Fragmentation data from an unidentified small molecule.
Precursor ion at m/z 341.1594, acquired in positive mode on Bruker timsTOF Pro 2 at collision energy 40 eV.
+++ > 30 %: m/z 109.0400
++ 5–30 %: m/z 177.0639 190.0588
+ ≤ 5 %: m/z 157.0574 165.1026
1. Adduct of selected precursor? [M+H]+
2. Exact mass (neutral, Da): 340.1511
3. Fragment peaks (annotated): 190.0588 C7H7F3N3+; 177.0639 C7H8F3N2+; 109.0400 C5H5N2O+
4. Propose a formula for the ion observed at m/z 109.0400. C5H5N2O+
5. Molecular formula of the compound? C16H19F3N4O
6. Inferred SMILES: Cc1cc(C(=O)N(CC(F)(F)F)c2ccccn2)nn1C(C)(C)C
7. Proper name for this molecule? 1-tert-butyl-5-methyl-N-(pyridin-2-yl)-N-(2,2,2-trifluoroethyl)-1H-pyrazole-3-carboxamide
